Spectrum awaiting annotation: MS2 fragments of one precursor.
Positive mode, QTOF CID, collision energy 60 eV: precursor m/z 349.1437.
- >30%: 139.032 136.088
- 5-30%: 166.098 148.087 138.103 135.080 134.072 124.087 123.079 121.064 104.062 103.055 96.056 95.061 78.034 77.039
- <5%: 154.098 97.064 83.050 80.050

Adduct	[M+H]+
Formula	C17H21ClN4O2
Smiles	C(C(=O)NCC1CCOC1c1nnc(C)[nH]1)c1ccc(C)cc1Cl
